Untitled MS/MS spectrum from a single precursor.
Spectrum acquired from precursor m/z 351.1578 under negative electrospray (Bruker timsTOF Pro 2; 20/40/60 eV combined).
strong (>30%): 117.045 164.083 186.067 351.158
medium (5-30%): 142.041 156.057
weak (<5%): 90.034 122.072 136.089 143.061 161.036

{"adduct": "[M-H]-", "neutral_mass": "352.1648", "precursor_ion": "C18H19N6O2-", "fragments": "186.067 C10H8N3O-, 164.083 C8H10N3O-, 117.045 C7H5N2-", "formula": "C18H20N6O2", "smiles": "CN(C)c1nccc(C2CN(C(=O)c3n[nH]c4ccccc34)CCO2)n1", "name": "4-[4-(1H-indazole-3-carbonyl)morpholin-2-yl]-N,N-dimethylpyrimidin-2-amine"}
